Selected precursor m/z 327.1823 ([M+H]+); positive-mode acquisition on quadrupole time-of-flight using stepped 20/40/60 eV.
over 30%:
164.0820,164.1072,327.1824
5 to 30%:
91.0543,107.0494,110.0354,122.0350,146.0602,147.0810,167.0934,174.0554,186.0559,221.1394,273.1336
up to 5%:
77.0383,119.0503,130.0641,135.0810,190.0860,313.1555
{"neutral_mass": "326.1743", "precursor_ion": "C18H23N4O2+", "formula": "C18H22N4O2", "rdbe": "10", "groups": "urea, benzene ring, pyrazole", "name": "N-(1-cyclobutyl-1H-pyrazol-4-yl)-3-methyl-2,3,4,5-tetrahydro-1,4-benzoxazepine-4-carboxamide", "smiles": "CC1COc2ccccc2CN1C(=O)Nc1cnn(C2CCC2)c1"}
